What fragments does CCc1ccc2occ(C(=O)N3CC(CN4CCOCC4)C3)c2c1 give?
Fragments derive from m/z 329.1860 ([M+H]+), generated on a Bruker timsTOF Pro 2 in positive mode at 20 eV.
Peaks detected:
100.0766|999 [C5H10NO+] / 158.1186|58 / 173.0605|155 [C11H9O2+] / 244.1336|590 [C15H18NO2+] / 329.1864|802 [C19H25N2O3+]
